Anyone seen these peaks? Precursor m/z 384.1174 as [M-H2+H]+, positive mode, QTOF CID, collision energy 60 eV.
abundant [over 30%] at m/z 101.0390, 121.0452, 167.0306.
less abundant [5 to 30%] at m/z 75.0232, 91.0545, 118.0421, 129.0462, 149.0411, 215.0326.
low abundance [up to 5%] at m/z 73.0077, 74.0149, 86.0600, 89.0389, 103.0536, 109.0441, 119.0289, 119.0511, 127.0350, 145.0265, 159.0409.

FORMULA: C17H18F3N3O4
GROUPS: amide; benzene ring; morpholine; trifluoromethyl
SMILES: Cc1noc(C2COCCN2C(=O)CCc2ccccc2OC(F)(F)F)n1
